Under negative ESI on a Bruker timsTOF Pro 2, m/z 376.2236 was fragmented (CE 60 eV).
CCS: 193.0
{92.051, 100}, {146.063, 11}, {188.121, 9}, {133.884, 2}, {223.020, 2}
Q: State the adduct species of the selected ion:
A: [M+HCOO]-
Q: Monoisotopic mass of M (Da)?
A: 331.2260
Q: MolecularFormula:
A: C19H29N3O2
Q: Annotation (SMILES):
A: CC(NC(=O)CC(C)(C)C)C(=O)N1CCC(Nc2ccccc2)C1
